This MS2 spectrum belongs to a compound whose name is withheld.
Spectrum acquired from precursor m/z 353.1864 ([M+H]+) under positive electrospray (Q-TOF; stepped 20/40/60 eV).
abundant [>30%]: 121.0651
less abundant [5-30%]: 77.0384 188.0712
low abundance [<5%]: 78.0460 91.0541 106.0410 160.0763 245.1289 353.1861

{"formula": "C21H24N2O3", "smiles": "CCN(Cc1ccc(OC)cc1)C(=O)c1cccc(N2CCCC2=O)c1"}
